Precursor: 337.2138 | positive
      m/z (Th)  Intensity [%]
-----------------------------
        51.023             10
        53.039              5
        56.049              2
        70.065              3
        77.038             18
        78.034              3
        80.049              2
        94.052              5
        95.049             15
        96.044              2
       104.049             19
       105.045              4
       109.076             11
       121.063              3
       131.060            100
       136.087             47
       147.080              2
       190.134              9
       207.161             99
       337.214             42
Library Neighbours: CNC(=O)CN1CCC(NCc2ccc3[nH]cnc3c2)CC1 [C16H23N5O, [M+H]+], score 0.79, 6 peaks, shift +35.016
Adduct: [M+H]+
Neutral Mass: 336.2062
Candidate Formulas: C16H33O5P (-0.1 ppm), C19H24N6 (+0.8 ppm), C18H28F4O (-3.3 ppm); 13 CHNOPSFCl formulas within 5 ppm
Formula: C19H24N6
Fragments: 207.161 C11H19N4+, 136.087 C7H10N3+, 131.060 C8H7N2+, 109.076 C6H9N2+, 77.038 C6H5+
Smiles: C1(NCc2ccc3nc[nH]c3c2)CCN(c2cc(CC)ncn2)CC1
Instrument: Orbitrap ID-X, MSn scans merged into one pseudo-MS2
Collision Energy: merged NCE 20/30/40/60
